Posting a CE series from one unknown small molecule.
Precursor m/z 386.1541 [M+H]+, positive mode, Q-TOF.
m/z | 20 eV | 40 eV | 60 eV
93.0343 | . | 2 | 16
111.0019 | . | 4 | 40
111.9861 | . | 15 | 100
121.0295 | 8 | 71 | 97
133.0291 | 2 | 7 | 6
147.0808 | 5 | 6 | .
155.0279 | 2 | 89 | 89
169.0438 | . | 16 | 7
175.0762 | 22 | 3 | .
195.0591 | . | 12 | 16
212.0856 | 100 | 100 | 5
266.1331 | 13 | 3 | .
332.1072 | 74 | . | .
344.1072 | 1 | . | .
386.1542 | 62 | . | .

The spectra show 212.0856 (C9H14N3OS+) as the strongest signal at low energy, with 111.9861 (C4H2NOS+) taking its place at high energy.
Q: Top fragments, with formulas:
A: 332.1072 C16H18N3O3S+, 212.0856 C9H14N3OS+, 195.0591 C9H11N2OS+, 175.0762 C11H11O2+, 169.0438 C7H9N2OS+, 155.0279 C6H7N2OS+, 121.0295 C7H5O2+, 111.9861 C4H2NOS+
Q: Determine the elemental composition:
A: C20H23N3O3S
Q: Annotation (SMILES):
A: c1(OCC2CC2)ccccc1C(=O)N1CCN(C(=O)c2cscn2)C(C)C1
Q: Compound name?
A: (2S)-4-[2-(cyclopropylmethoxy)benzoyl]-2-methyl-1-(1,3-thiazole-4-carbonyl)piperazine
